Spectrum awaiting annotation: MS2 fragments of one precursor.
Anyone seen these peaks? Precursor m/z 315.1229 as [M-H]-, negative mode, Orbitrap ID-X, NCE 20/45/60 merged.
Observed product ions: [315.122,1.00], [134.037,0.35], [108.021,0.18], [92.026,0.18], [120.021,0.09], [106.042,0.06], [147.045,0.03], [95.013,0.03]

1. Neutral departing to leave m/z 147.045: C9H12O3
2. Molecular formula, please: C18H20O5
3. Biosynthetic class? Shikimates and Phenylpropanoids / Flavonoids
4. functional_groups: ketone, phenol, methoxy, benzene ring
5. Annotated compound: Loureirin B
6. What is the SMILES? COc1cc(OC)c(CCC(=O)c2ccc(O)cc2)c(OC)c1
